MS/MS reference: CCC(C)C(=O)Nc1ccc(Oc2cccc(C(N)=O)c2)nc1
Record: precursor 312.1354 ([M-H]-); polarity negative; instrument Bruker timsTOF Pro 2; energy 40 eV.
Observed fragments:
107.025 3 C5H3N2O-
108.034 8 C5H4N2O-
135.021 100 C6H3N2O2-
185.072 5 C11H9N2O-
192.091 5 C10H12N2O2-
193.098 19 C10H13N2O2-
228.079 7 C12H10N3O2-
269.131 4 C16H17N2O2-
312.136 5 C17H18N3O3-
CCS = 179.3
